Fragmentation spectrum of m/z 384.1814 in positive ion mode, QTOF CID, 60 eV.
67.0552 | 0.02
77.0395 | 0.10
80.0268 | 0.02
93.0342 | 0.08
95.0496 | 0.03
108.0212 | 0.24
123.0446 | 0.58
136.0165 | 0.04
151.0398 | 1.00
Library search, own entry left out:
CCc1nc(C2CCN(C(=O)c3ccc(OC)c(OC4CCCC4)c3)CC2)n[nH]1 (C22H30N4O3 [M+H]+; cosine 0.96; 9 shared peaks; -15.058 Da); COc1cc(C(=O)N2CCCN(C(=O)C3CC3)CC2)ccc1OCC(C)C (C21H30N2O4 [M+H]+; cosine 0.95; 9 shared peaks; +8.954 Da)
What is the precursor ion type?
[M+H]+
Possible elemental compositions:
C22H25NO5 (+2.2 ppm), C15H30NO8P (+8.4 ppm), C18H21N7O3 (+9.2 ppm); 70 CHNOPSFCl formulas within 10 ppm
Formula:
C22H25NO5
Candidate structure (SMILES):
COc1cc(C(=O)NC2(C(=O)O)Cc3ccccc3C2)ccc1OCC(C)C
Any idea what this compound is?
2-[3-methoxy-4-(2-methylpropoxy)benzamido]-2,3-dihydro-1H-indene-2-carboxylic acid
